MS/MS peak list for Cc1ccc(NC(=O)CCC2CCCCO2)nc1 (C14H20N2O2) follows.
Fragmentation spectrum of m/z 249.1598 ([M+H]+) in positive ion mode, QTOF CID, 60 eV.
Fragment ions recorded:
65.040 = 10 (C5H5+); 77.040 = 11 (C6H5+); 79.055 = 16 (C6H7+); 81.071 = 14 (C6H9+); 85.029 = 5 (C4H5O2+); 92.050 = 100 (C6H6N+); 95.086 = 6 (C7H11+); 109.077 = 57 (C6H9N2+)
Ion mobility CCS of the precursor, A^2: 157.2
